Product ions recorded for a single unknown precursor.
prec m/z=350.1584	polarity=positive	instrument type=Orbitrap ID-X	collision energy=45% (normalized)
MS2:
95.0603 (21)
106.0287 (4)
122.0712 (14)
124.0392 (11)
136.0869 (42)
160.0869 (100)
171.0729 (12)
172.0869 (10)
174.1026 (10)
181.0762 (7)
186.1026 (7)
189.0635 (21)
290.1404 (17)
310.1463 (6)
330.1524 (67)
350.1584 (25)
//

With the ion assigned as [M+H]+, the free molecule has mass 350.1584 - 1.0073 = 349.1511.
27 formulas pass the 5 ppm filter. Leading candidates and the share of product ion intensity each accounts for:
C17H18F3N5 -0.9 ppm, 89%
C14H19N7O4 +3.6 ppm, 65%
C14H19F4N5O -4.2 ppm, 69%
Of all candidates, C17H18F3N5 explains the product ions best (-0.9 ppm, RDBE 10).
Identify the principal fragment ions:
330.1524 C17H18F2N5+, loss of hydrogen fluoride (FH)
189.0635 C8H8F3N2+, loss of C9H11N3
160.0869 C9H10N3+, loss of C8H9F3N2
136.0869 C7H10N3+, loss of C10H9F3N2
95.0603 C5H7N2+, loss of C12H12F3N3
Answer: C17H18F3N5, n1ccc(C)nc1N1CC2CN(c3ccc(C(F)(F)F)nc3)CC2C1
